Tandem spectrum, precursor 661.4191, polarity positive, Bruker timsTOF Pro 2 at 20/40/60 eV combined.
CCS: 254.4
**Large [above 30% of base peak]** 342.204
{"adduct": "[2M+Na]+", "formula": "C19H29NO3", "precursor_ion": "C38H58N2NaO6+"}
